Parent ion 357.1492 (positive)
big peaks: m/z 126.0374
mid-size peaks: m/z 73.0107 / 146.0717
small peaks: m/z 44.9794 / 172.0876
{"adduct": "[M+H]+", "candidate_formulas": "C17H20N6OS (0.0 ppm), C9H21F5N6OS (+0.4 ppm), C13H22F6O4 (-0.9 ppm), C15H22FN4O3P (+1.6 ppm), C16H21F5O3 (+2.4 ppm); 40 CHNOPSFCl formulas within 5 ppm", "formula": "C17H20N6OS", "smiles": "Cc1csc(C(C)NC(=O)N2CCN(c3ccc(C#N)cn3)CC2)n1", "instrument": "Orbitrap ID-X", "collision_energy": "NCE 60"}
